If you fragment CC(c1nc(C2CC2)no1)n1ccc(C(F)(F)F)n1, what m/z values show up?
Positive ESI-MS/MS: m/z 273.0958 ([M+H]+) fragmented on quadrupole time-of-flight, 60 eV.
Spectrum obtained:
[{75.023, 2}; {89.020, 3}; {95.029, 6}; {96.025, 9}; {117.026, 100} C4H3F2N2+; {123.036, 21} C6H4FN2+; {137.033, 4} C4H4F3N2+; {143.042, 42} C6H5F2N2+]
Collision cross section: 154.5
